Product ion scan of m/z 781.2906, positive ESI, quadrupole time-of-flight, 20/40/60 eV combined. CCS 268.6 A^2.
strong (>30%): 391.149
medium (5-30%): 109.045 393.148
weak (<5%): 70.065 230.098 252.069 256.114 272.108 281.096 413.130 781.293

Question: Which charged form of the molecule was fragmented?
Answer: [2M+H]+
Question: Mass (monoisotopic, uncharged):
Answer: 390.1413
Question: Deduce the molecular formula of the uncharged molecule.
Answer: C20H23FN2O3S
Question: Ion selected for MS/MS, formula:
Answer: C40H47F2N4O6S2+
Question: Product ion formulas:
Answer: 391.149 C20H24FN2O3S+; 256.114 C16H15FNO+; 109.045 C7H6F+
Question: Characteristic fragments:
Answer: 109.045 = fluorobenzyl; 70.065 = pyrrolinium (proline/pyrrolidine immonium)
Question: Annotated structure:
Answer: Cc1ccc(S(=O)(=O)N2CCCC2)cc1C(=O)N(C)Cc1cccc(F)c1
